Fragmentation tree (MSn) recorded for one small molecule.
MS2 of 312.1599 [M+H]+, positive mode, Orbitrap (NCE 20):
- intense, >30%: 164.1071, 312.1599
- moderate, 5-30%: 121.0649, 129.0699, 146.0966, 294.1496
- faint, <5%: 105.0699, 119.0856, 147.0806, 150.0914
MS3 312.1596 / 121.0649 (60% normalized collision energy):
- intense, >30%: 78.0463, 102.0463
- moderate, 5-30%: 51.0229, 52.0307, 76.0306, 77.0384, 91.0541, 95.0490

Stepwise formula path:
C19H22NO3+, minus C11H13NO2 gives C8H9O+
{"formula": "C19H21NO3", "smiles": "C1c2ccccc2COC1CNC(=O)Cc1ccc(OC)cc1"}
